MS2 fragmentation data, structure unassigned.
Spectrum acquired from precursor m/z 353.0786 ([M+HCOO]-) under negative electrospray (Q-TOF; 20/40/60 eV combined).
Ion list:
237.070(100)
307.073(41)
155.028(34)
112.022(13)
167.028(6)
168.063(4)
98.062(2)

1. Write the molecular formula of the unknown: C12H15F3N2O2S
2. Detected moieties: alcohol, urea, piperidine, thiophene, trifluoromethyl
3. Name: 4-hydroxy-N-[(thiophen-2-yl)methyl]-4-(trifluoromethyl)piperidine-1-carboxamide
4. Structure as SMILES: O=C(NCc1cccs1)N1CCC(O)(C(F)(F)F)CC1
